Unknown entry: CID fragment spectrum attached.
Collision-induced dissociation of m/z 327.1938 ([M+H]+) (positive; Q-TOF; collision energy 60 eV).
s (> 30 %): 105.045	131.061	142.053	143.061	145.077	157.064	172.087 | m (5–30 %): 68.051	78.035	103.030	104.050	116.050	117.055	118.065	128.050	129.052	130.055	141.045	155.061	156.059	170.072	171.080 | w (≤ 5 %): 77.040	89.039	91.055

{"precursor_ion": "C17H23N6O+", "fragments": "172.087 C10H10N3+, 155.061 C10H7N2+, 143.061 C9H7N2+, 142.053 C9H6N2+, 131.061 C8H7N2+, 105.045 C6H5N2+, 104.050 C7H6N+, 78.035 C5H4N+", "formula": "C17H22N6O", "smiles": "CN1C(=O)NC2CN(Cc3cn(C)nc3-c3cccnc3)CCC21"}
